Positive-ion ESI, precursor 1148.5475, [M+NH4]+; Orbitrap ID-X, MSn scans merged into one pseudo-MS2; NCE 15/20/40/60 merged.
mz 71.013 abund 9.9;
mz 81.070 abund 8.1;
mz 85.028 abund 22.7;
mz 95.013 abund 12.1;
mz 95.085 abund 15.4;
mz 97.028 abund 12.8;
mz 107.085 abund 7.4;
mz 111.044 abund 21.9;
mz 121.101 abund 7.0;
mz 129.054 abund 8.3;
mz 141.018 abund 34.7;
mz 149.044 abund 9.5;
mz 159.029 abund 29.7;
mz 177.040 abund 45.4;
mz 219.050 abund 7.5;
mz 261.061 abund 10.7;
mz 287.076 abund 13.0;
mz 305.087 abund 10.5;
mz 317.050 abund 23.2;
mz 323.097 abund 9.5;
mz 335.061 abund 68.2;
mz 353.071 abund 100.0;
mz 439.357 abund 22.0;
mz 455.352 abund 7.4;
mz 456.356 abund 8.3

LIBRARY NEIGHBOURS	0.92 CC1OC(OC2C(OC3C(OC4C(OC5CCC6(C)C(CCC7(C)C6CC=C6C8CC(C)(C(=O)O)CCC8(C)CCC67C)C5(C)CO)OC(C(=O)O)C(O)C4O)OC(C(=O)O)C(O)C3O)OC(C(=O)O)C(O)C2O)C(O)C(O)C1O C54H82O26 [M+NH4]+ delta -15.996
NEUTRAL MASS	1130.5145
FORMULA	C54H82O25
CLASS	Terpene glycosides
GROUPS	carboxylic acid; alcohol; glycoside
SMILES	CC1OC(OC2C(OC3C(OC4C(OC5CCC6(C)C(CCC7(C)C6CC=C6C8CC(C)(C(=O)O)CCC8(C)CCC67C)C5(C)C)OC(C(=O)O)C(O)C4O)OC(C(=O)O)C(O)C3O)OC(C(=O)O)C(O)C2O)C(O)C(O)C1O
